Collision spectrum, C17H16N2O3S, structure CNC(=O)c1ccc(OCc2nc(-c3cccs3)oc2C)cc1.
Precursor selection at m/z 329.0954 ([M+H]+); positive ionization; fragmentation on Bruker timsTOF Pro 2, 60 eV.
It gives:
<peaks>
	82.9955 4 [C4H3S+]
	93.0338 5 [C6H5O+]
	110.0063 100
	110.9909 7
	112.0018 4
	121.0289 12 [C7H5O2+]
	178.0324 3 [C9H8NOS+]
</peaks>
CCS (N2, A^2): 176.9
